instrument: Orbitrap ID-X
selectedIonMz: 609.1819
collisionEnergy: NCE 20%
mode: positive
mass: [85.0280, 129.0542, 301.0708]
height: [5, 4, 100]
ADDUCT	[M+H]+
FORMULA	C28H32O15
CLASS	Flavonoid glycosides
NP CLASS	Shikimates and Phenylpropanoids > Flavonoids
SMILES	COc1ccc(-c2oc3cc(OC4OC(C)C(O)C(O)C4O)cc(O)c3c(=O)c2OC2OC(CO)C(O)C(O)C2O)cc1
REPORTED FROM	Asplenium bulbiferum
